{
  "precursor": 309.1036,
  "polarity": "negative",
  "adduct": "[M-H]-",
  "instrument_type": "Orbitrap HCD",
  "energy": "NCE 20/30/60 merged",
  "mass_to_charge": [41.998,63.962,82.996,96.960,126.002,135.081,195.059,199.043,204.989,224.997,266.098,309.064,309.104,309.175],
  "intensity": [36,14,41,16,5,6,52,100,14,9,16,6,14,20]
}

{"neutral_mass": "310.1100", "formula": "C13H18N4O3S", "smiles": "NC(=O)NC(=O)CCN1CCN(C(=O)c2ccsc2)CC1"}
